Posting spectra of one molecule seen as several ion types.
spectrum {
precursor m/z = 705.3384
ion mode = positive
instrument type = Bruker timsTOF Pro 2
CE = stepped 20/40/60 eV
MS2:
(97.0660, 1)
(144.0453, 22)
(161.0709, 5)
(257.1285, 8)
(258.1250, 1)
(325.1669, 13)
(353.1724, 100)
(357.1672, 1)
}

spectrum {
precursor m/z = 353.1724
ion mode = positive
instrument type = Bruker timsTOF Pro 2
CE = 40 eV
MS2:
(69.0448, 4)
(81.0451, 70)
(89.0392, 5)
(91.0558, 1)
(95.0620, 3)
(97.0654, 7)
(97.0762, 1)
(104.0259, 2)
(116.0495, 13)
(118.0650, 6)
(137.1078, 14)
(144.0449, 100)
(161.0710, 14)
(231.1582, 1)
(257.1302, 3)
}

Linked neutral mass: 352.1656 from 705.3384 as [2M+H]+, 352.1651 from 353.1724 as [M+H]+
{"formula": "C18H20N6O2", "fragments": "from the [2M+H]+ precursor, 353.1724 C18H21N6O2+, 161.0709 C9H9N2O+, 144.0453 C9H6NO+", "smiles": "O=C(NC1CC(Cn2ccnc2)CC1O)c1ccc(-n2ccnn2)cc1"}
